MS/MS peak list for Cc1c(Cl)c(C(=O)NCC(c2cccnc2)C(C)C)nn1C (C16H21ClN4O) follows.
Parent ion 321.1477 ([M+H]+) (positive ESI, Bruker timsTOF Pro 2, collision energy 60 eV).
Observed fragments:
strong (>30%): 157.017
medium (5-30%): 87.995 92.050 106.066 120.081 132.082
weak (<5%): 118.066 148.113
CCS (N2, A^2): 176.8
